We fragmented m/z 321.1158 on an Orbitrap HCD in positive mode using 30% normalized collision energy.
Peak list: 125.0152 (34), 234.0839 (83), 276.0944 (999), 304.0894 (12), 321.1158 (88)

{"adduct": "[M+H]+", "neutral_mass": "320.1085", "formula": "C15H14F2N4O2", "fragments": "276.0944 C14H12F2N3O+, 234.0839 C12H10F2N3+", "smiles": "NC(=O)C1CN(c2ccc(-c3c(F)cccc3F)nn2)CCO1"}
